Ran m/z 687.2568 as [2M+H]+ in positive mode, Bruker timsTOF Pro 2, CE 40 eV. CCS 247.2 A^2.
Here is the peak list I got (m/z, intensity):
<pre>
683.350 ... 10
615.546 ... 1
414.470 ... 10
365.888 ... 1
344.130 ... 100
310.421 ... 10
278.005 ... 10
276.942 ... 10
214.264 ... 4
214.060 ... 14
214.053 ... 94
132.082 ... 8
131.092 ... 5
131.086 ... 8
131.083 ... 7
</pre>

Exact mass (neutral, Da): 343.1242. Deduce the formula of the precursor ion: C38H43N2O6S2+. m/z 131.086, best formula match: C10H11+. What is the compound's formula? C19H21NO3S. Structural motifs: amide; sulfone; benzene ring. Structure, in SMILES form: Cc1ccc(S(C)(=O)=O)cc1C(=O)NC1(C)Cc2ccccc2C1.
